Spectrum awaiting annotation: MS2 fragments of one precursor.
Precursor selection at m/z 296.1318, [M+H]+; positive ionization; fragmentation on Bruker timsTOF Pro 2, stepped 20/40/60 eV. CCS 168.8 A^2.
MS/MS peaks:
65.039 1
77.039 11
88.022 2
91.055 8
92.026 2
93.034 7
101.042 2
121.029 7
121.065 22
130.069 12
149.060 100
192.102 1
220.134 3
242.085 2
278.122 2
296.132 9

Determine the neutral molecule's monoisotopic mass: 295.1242. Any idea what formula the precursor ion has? C15H22NO3S+. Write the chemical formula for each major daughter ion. 149.060 C9H9O2+, 130.069 C6H12NS+, 121.065 C8H9O+, 91.055 C7H7+, 77.039 C6H5+. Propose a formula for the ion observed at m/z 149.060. C9H9O2+. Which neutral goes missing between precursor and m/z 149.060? C6H13NOS. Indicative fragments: 77.039 = phenyl. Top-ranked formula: C15H21NO3S. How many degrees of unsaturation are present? 6. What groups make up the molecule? amide, benzene ring. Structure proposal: CCOc1cccc(C(=O)N2CCC(C)S(=O)CC2)c1.
